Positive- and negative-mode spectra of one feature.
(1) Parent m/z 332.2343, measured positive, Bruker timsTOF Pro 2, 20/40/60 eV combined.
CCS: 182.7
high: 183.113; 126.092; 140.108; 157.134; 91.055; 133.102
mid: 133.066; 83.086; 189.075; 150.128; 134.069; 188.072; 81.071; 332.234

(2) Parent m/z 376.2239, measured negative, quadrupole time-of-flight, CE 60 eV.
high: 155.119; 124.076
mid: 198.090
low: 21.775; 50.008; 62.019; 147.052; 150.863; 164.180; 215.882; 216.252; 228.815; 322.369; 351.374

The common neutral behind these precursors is 331.2270 from 332.2343 as [M+H]+, 331.2257 from 376.2239 as [M+HCOO]-.
What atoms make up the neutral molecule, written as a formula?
C19H29N3O2
Fragmentation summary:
from the [M+H]+ precursor, 183.113 C9H15N2O2+, 157.134 C8H17N2O+, 140.108 C8H14NO+, 126.092 C7H12NO+, 91.055 C7H7+
Annotation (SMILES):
CNC(=O)C1CCC(NC(=O)NC(c2ccccc2)C(C)C)CC1
